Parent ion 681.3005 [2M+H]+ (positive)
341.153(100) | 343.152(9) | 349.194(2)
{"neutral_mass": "340.1457", "formula": "C16H24N2O4S", "fragments": "341.153 C16H25N2O4S+", "instrument": "Bruker timsTOF Pro 2", "collision_energy": "20 eV", "ccs": "262.3"}
